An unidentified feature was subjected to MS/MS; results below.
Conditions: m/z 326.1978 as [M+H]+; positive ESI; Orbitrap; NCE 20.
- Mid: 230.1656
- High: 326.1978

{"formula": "C18H23N5O", "smiles": "c1(OCC2CCN(c3cc(C4CCC4)ncn3)CC2)cnccn1", "name": "4-cyclobutyl-6-{4-[(pyrazin-2-yloxy)methyl]piperidin-1-yl}pyrimidine"}
